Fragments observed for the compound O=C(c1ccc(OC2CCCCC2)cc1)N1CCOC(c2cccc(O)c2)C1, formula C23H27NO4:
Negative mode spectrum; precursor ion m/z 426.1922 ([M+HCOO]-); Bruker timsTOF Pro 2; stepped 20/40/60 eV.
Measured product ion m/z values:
92.027	4	C6H4O-
93.035	4	C6H5O-
120.021	3	C7H4O2-
121.030	3	C7H5O2-
135.046	2	C8H7O2-
148.077	3	C9H10NO-
174.055	4	C10H8NO2-
178.088	24	C10H12NO2-
298.110	100	C17H16NO4-
380.187	97	C23H26NO4-
CCS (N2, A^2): 205.2
